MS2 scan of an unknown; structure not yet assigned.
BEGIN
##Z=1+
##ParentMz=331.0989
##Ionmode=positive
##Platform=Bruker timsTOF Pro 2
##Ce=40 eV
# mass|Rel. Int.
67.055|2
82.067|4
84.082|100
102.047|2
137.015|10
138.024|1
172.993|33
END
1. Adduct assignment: [M+H]+
2. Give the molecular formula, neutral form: C15H20Cl2N2O2
3. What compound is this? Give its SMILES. CC(NC(=O)COC1CCNCC1)c1ccc(Cl)cc1Cl
